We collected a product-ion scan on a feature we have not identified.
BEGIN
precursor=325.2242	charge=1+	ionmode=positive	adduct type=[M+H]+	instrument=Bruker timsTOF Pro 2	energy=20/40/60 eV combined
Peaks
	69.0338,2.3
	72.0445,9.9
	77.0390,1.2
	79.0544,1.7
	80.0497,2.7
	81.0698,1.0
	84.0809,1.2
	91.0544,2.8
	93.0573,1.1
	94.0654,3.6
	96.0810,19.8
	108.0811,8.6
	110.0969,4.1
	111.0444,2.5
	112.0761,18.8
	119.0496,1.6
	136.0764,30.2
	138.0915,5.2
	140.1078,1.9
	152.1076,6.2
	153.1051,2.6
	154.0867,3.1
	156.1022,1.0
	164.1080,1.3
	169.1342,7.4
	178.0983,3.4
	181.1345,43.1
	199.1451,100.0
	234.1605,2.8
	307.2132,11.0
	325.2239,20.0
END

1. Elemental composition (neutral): C16H28N4O3
2. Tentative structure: CC(C)Cc1noc(CN2CCCC(O)(CC(=O)N(C)C)C2)n1
